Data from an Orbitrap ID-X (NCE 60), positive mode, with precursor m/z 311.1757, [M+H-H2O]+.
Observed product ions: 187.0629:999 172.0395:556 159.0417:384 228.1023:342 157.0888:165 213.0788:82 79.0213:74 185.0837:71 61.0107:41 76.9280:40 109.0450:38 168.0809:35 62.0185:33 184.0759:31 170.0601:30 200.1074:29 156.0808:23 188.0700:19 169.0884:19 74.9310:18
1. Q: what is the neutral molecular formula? C19H24N2O3
2. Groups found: amide; alcohol; methoxy; benzene ring; indole
3. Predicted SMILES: COc1ccc2c(c1)c(C(=O)NCC(O)C1CC1)c(C)n2C1CC1
